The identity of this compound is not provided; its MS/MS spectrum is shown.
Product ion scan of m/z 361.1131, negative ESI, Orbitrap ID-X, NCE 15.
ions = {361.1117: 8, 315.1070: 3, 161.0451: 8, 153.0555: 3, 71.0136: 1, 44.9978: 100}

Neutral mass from [M+HCOO]-: 361.1131 - 44.9982 = 316.1149 Da.
5 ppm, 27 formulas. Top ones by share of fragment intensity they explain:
C13H15F3N4O2 +0.6 ppm, 100%
C11H12N10O2 +1.4 ppm, 100%
C15H21FO4S +1.4 ppm, 100%
C14H20O8 -2.9 ppm, 100%
Rather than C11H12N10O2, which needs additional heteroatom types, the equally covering C14H20O8 is selected (-2.9 ppm, RDBE 5).
Product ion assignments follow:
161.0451 C6H9O5-, loss of C9H12O5
44.9978 CHO2-, loss of C14H20O8
Interpreted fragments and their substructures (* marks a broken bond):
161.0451 *C1OC(CO)C(O)C(O)C1O
What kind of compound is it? Organooxygen compounds / Carbohydrates and carbohydrate conjugates
Genus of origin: Picea
Conclusion: 3,4-Dimethoxyphenyl beta-D-glucoside, C14H20O8, COc1ccc(OC2OC(CO)C(O)C(O)C2O)cc1OC.
